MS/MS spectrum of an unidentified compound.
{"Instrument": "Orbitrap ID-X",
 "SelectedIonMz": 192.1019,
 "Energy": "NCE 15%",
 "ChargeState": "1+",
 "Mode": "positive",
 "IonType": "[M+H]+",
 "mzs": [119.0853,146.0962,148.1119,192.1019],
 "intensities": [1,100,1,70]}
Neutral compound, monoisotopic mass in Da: 191.0946. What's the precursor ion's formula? C11H14NO2+. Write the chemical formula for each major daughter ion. 146.0962 C10H12N+. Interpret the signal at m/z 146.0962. C10H12N+. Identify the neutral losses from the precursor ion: CH2O2 (formic acid (or H2O + CO)) to 146.0962. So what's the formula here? C11H13NO2. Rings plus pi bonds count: 6. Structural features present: carboxylic acid; secondary amine; benzene ring. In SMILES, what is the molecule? Cc1cccc2c1CCNC2C(=O)O.
